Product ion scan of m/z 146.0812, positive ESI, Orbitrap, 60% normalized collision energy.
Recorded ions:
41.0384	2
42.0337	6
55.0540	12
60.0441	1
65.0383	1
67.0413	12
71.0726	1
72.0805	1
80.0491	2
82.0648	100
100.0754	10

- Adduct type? [M+H]+
- What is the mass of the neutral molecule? 145.0739
- Which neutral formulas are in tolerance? C6H11NO3 (+0.2 ppm)
- Chemical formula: C6H11NO3
- Major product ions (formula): 100.0754 C5H10NO+, 82.0648 C5H8N+, 67.0413 C4H5N+, 55.0540 C4H7+, 42.0337 C2H4N+
- Structure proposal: CC1(C(=O)O)CC(O)CN1
